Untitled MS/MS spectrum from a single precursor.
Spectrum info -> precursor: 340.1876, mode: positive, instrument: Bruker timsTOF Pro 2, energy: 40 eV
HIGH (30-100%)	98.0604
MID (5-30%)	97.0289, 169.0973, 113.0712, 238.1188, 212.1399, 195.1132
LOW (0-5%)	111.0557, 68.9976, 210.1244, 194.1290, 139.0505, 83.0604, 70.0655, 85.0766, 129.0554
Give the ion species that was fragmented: [M+H]+
Calculate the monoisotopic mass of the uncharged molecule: 339.1794
Q: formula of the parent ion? C16H26N3O5+
Major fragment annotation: 238.1188 C11H16N3O3+; 212.1399 C10H18N3O2+; 195.1132 C10H15N2O2+; 169.0973 C8H13N2O2+; 113.0712 C5H9N2O+; 98.0604 C5H8NO+; 97.0289 C5H5O2+
Annotate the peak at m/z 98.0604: C5H8NO+
Which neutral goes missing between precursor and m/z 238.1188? C5H10O2
Candidate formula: C16H25N3O5
How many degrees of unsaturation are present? 6
Groups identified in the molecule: ester, amide, methoxy, piperazine, pyrrolidine
SMILES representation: C(=O)(C(=O)N1CCN(C(=O)C(CC)C(=O)OC)CC1)N1CCCC1
